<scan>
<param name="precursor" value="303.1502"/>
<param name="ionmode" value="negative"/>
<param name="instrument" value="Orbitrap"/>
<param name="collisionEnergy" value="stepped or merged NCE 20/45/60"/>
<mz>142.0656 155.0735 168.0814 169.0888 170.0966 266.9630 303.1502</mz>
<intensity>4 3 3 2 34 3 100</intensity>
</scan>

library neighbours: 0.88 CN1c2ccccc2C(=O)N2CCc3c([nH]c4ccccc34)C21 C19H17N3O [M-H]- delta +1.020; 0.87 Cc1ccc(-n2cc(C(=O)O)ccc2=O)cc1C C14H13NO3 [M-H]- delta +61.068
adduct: [M-H]-
formula: C20H20N2O
fragments: 170.0966 C12H12N-, 142.0656 C10H8N-
smiles: Cc1[nH]c2ccccc2c1C1CCC(=O)N1Cc1ccccc1
